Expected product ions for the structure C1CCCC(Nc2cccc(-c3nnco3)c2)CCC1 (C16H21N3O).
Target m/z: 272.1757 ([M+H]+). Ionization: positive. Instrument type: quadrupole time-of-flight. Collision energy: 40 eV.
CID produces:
Ion m/z = 162.0666 120.0448 92.0497 119.0599 118.0526 69.0697 145.0393 117.0444 135.0557 111.1171 107.0607 133.0520
norm. int. = 100 76 50 18 14 13 7 5 5 3 3 2
assignment = [C8H8N3O+] - [C6H6N+] [C7H7N2+] [C7H6N2+] [C5H9+] [C8H5N2O+] [C7H5N2+] - [C8H15+] - -
CCS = 170.2
